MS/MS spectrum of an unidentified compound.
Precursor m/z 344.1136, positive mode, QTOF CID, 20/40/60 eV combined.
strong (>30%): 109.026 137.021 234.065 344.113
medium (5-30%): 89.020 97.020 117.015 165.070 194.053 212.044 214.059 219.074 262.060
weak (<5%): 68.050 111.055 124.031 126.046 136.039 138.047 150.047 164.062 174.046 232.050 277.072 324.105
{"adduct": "[M+H]+", "formula": "C14H13F4N5O", "rdbe": "9", "groups": "aniline nitrogen, pyrrolidine, trifluoromethyl, aryl fluoride", "smiles": "Fc1cnc(N2CCC(c3nc(C4CC4)no3)(C(F)(F)F)C2)cn1", "name": "2-[3-(3-cyclopropyl-1,2,4-oxadiazol-5-yl)-3-(trifluoromethyl)pyrrolidin-1-yl]-5-fluoropyrazine"}
